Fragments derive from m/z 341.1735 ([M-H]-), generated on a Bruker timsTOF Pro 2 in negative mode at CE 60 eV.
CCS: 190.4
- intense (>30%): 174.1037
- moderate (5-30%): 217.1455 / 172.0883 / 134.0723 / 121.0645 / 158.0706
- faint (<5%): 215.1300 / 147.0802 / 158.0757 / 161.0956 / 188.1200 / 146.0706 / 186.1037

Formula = C17H22N6O2
Smiles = Cn1c(C(=O)N2CC(c3nc(C4CC4)n[nH]3)C(C3CC3)C2)c[nH]c1=O
